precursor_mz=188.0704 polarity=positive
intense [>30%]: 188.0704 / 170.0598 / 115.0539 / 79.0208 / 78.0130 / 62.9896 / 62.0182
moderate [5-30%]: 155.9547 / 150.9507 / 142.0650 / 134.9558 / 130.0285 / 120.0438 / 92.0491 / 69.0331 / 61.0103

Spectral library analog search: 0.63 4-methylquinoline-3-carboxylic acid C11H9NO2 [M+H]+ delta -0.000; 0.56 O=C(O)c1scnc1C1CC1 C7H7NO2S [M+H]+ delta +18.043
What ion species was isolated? [M+H-H2O]+
Determine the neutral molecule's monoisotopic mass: 205.0739
Molecular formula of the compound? C11H11NO3
Note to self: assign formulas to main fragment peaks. 170.0598 C11H8NO+, 142.0650 C10H8N+, 130.0285 C8H4NO+
Substructures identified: carboxylic acid; amide; benzene ring
Structural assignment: O=C(O)C1(C(=O)Nc2ccccc2)CC1
Instrument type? Orbitrap ID-X
Collision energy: 45% (normalized)
